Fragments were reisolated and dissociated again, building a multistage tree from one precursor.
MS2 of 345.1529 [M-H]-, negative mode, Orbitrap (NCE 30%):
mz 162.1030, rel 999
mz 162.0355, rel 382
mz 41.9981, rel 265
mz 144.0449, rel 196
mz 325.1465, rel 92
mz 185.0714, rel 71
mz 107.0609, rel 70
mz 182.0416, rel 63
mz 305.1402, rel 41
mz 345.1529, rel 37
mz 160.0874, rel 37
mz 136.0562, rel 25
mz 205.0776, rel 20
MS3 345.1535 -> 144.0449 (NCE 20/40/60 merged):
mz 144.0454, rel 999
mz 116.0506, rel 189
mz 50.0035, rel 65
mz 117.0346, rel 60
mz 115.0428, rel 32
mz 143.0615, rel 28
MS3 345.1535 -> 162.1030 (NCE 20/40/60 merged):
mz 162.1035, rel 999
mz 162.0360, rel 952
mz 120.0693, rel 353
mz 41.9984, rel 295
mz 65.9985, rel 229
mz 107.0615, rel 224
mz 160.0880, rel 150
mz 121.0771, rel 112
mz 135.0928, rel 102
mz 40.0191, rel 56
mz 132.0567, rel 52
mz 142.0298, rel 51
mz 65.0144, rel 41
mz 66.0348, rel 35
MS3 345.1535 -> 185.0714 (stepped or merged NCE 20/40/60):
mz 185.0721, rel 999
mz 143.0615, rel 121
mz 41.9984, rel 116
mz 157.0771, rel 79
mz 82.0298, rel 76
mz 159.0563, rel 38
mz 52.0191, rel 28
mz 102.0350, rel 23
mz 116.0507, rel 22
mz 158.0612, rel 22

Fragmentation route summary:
C18H19F2N4O- -(C9H13F2N3)-> C9H6NO-
C18H19F2N4O- -(C9H7F2NO)-> C9H12N3-
C18H19F2N4O- -(C7H10F2N2)-> C11H9N2O-
FORMULA	C18H20F2N4O
SMILES	c1c(C2CC2)nn2c1CN(C(=O)NC(c1ccccc1)C(F)F)CC2
